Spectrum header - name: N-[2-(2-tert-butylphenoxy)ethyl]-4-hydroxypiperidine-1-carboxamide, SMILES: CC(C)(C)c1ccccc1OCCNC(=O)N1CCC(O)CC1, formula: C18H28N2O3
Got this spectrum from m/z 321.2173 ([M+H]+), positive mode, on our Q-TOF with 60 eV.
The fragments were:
65.039;3.6 | 67.054;11.2 | 70.029;5.0 | 82.029;8.8 | 82.065;11.4 | 84.081;100.0 | 85.064;5.7 | 92.050;5.4 | 99.056;56.7 | 100.040;4.4 | 109.075;3.5 | 110.060;6.3 | 125.071;20.7 | 128.071;10.3 | 153.103;17.9 | 171.114;74.0
CCS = 183.8
